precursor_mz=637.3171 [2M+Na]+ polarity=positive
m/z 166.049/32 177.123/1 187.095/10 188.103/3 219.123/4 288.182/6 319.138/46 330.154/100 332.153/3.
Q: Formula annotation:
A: C14H21N5O3
Q: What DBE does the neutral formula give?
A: 7
Q: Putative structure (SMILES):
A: c1(N2CCN(C(=O)NCC(CC)C(=O)O)CC2)ncccn1
Q: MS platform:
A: Bruker timsTOF Pro 2
Q: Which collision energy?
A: 20/40/60 eV combined
Q: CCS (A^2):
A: 229.3
